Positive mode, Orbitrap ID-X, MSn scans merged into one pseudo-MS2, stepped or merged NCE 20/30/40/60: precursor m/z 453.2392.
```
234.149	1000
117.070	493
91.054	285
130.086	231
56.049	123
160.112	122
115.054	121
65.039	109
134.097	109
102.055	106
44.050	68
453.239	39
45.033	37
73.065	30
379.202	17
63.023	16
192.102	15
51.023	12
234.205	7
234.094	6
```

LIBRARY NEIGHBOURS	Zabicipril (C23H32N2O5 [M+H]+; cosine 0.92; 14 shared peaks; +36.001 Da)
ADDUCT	[M+H]+
FORMULA	C26H32N2O5
FRAGMENTS	234.149 C14H20NO2+; 160.112 C11H14N+; 130.086 C6H12NO2+; 117.070 C9H9+; 115.054 C9H7+; 91.054 C7H7+; 65.039 C5H5+; 56.049 C3H6N+
NAME	Delapril
SMILES	CCOC(=O)C(CCc1ccccc1)NC(C)C(=O)N(CC(=O)O)C1Cc2ccccc2C1
